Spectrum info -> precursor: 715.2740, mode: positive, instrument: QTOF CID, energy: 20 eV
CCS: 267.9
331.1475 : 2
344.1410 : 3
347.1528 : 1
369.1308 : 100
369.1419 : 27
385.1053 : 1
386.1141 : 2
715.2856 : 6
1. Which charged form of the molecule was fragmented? [2M+Na]+
2. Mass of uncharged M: 346.1430
3. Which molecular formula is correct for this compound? C20H18N4O2
4. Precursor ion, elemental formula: C40H36N8NaO4+
